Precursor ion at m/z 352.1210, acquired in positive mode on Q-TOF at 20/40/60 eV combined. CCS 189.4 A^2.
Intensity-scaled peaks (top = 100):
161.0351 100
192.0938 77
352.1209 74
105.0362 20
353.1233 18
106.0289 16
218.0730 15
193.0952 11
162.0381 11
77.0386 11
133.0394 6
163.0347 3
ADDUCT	[M+H]+
PRECURSOR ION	C18H15FN5O2+
FRAGMENTS	218.0730 C11H9FN3O+; 192.0938 C10H11FN3+; 161.0351 C8H5N2O2+; 133.0394 C7H5N2O+; 77.0386 C6H5+
FORMULA	C18H14FN5O2
GROUPS	amide, benzene ring, furan, pyrazole, aryl fluoride
SMILES	Cc1cnn(-c2ccc(NC(=O)c3cc(-c4ccco4)[nH]n3)cc2F)c1
